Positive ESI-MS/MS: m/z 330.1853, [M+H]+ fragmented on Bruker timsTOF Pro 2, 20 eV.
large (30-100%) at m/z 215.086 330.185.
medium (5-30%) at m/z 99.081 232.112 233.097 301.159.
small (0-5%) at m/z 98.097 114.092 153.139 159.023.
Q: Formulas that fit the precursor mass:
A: C15H27N3O3S (+2.2 ppm), C12H25F2N3O5 (+5.5 ppm), C16H28NO4P (+7.4 ppm); 32 CHNOPSFCl formulas within 10 ppm
Q: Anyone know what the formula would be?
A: C15H27N3O3S
Q: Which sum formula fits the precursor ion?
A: C15H28N3O3S+
Q: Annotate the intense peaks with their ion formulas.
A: 301.159 C14H25N2O3S+, 232.112 C9H18N3O2S+, 215.086 C9H15N2O2S+, 99.081 C6H11O+
Q: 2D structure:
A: Cc1nn(CC(C)C)c(C)c1S(=O)(=O)NC(C)C1CCOC1
